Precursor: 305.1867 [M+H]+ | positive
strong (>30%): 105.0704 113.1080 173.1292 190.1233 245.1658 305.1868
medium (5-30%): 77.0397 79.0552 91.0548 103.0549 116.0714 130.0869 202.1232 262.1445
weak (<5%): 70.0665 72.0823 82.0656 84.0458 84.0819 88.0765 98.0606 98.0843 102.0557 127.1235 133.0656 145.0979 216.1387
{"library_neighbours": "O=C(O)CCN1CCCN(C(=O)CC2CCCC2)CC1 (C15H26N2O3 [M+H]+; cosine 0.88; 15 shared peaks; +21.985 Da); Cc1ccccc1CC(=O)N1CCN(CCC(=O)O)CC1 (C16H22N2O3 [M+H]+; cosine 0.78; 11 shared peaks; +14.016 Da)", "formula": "C17H24N2O3", "precursor_ion": "C17H25N2O3+", "fragments": "245.1658 C15H21N2O+, 190.1233 C12H16NO+, 105.0704 C8H9+", "name": "3-[4-(3-phenylpropanoyl)-1,4-diazepan-1-yl]propanoic acid", "smiles": "O=C(O)CCN1CCCN(C(=O)CCc2ccccc2)CC1", "instrument": "Bruker timsTOF Pro 2", "collision_energy": "20/40/60 eV combined", "ccs": "168.1"}
